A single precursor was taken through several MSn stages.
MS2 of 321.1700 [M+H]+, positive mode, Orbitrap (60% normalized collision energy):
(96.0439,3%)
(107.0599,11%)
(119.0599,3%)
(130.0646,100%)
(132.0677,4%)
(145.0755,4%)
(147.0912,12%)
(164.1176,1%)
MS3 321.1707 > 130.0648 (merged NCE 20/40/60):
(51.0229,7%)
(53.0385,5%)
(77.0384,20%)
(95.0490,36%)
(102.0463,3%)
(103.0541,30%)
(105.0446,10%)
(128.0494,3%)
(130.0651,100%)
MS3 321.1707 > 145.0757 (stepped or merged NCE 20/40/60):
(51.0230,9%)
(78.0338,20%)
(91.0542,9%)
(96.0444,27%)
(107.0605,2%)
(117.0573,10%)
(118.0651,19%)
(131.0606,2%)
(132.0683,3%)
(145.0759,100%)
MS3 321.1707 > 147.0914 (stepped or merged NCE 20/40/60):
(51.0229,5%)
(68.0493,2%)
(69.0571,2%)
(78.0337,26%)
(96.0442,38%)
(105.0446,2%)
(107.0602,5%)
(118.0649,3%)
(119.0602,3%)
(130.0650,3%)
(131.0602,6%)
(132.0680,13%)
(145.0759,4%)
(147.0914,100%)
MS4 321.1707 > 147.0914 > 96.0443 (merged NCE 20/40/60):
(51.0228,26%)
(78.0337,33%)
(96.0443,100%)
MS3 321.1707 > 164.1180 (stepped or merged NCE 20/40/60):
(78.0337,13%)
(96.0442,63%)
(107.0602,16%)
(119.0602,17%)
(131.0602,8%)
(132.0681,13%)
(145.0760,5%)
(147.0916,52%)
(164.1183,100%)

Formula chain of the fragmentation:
C19H21N4O+ -(C10H13N3O)-> C9H8N+
C19H21N4O+ -(C10H12N2O)-> C9H9N2+
C19H21N4O+ -(C10H10N2O)-> C9H11N2+
C19H21N4O+ -(C10H7NO)-> C9H14N3+
- Identify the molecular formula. C19H20N4O
- Report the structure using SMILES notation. O=C(Cn1ccc2ccccc21)NC1CCN(c2ccccn2)C1
